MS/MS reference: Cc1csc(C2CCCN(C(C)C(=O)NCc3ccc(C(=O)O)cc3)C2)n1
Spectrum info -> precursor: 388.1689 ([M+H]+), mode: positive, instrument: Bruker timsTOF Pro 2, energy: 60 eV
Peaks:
82.066 6 C5H8N+
96.082 64 C6H10N+
100.022 5 C4H6NS+
110.097 96 C7H12N+
112.022 15 C5H6NS+
126.038 100 C6H8NS+
135.045 10 C8H7O2+
137.030 10 C7H7NS+
138.038 6 C7H8NS+
150.038 11 C8H8NS+
151.046 12 C8H9NS+
152.054 30 C8H10NS+
154.069 7 C8H12NS+
164.053 5 C9H10NS+
166.069 40 C9H12NS+
209.111 88 C11H17N2S+
